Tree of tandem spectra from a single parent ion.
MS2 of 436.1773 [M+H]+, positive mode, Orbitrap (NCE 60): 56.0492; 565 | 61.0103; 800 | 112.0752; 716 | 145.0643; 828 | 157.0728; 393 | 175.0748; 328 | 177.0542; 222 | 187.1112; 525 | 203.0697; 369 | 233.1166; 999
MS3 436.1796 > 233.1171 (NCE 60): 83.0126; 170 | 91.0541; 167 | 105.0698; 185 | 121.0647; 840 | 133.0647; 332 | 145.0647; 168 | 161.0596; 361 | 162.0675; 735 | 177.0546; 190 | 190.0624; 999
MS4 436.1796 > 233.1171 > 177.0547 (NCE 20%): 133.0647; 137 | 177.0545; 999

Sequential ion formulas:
C22H30NO6S+ -(C8H13NO3S)-> C14H17O3+ -(C4H8)-> C10H9O3+
Formula	C22H29NO6S
Class	Carboxylic acids and derivatives
Name	EiM07-16990
Smiles	CCCCc1cc(=O)oc2c(C)c(OC(C)C(=O)NC(CCSC)C(=O)O)ccc12
